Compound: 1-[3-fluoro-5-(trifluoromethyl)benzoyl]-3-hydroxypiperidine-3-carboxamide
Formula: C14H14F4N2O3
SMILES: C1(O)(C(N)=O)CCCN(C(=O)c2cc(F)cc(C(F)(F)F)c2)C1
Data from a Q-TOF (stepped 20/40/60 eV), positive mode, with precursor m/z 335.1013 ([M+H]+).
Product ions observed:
Mass, Intensity, annotation
84.0810, 3, C5H10N+
127.0873, 6, C6H11N2O+
163.0172, 61, 
191.0120, 100, C8H3F4O+
274.0845, 2, C13H12F4NO+
290.0801, 58, C13H12F4NO2+
317.0901, 3, C14H13F4N2O2+
335.1018, 35, C14H15F4N2O3+
CCS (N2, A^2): 170.1
